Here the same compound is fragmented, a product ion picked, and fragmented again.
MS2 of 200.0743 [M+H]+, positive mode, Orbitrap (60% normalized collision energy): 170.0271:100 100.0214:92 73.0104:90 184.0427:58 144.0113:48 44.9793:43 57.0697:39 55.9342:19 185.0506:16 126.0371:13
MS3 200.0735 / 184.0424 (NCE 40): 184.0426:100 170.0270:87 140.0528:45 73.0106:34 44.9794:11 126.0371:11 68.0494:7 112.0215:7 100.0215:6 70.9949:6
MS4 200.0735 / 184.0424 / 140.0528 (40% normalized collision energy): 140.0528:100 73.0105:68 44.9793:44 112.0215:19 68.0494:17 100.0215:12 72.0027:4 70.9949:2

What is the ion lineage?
C9H14NO2S+, minus CH4 gives C8H10NO2S+, minus CO2 gives C7H10NS+
Formula: C9H13NO2S
Smiles: Cc1nc(C(C)(C)C)sc1C(=O)O
